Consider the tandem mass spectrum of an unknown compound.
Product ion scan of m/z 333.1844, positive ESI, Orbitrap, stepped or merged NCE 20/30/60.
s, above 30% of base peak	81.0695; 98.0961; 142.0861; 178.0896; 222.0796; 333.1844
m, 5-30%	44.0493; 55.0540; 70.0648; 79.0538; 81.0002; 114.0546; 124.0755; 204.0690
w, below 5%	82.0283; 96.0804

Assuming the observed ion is [M+H]+, M is 333.1844 - 1.0073 = 332.1771 Da.
Formula: C15H28N2O4S, +0.4 ppm, RDBE 3 (one of 17 candidates at 5 ppm).
So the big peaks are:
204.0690 C8H14NO3S+, loss of C7H15NO
178.0896 C7H16NO2S+, loss of C8H13NO2
142.0861 C7H12NO2+, loss of C8H17NO2S
124.0755 C7H10NO+, loss of C8H19NO3S
98.0961 C6H12N+, loss of C9H17NO4S
81.0695 C6H9+, loss of C9H20N2O4S
79.0538 C6H7+, loss of C9H22N2O4S
70.0648 C4H8N+, loss of C11H21NO4S
44.0493 C2H6N+, loss of C13H23NO4S
Fragmentation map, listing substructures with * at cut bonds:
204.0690 *C(=O)N1CCCC(S(C)(=O)=O)CC1
178.0896 *N1CCCC(S(C)(=O)=O)CC1
124.0755 *C(=O)N1CCCC(*)CC1
98.0961 *C1CCCN(*)CC1
All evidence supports C15H28N2O4S with the connectivity CS(=O)(=O)C1CCCN(C(=O)NCCC2CCOCC2)CC1.
